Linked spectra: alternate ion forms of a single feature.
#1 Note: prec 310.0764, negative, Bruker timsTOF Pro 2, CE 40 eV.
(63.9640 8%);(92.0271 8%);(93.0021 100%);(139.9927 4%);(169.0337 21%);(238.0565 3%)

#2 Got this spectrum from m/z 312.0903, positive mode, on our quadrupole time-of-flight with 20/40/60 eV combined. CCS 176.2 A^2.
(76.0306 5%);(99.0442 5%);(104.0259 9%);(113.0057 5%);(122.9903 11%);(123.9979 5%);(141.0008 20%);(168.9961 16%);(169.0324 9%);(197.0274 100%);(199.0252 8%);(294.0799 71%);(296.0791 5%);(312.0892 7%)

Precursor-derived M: 311.0837 from 310.0764 as [M-H]-, 311.0830 from 312.0903 as [M+H]+.
So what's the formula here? C14H17NO5S
Determine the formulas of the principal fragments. from the [M-H]- precursor, 169.0337 C8H9O2S-, 139.9927 C6H4O2S-, 93.0021 C2H5O2S-, 63.9640 O2S-
Deduced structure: C(=O)(NC1CC(C(=O)O)C1)c1cccc(S(=O)(=O)CC)c1
